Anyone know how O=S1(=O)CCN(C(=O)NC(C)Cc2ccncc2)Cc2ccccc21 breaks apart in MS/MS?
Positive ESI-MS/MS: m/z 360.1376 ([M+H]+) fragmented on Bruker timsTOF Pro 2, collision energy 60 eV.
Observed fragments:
120.0813=100.0 C8H10N+
94.0656=13.6 C6H8N+
109.0112=11.8 C6H5S+
137.0065=10.8 C7H5OS+
155.0171=8.5 C7H7O2S+
118.0657=8.5 C8H8N+
93.0579=7.3 C6H7N+
91.0549=5.7 C7H7+
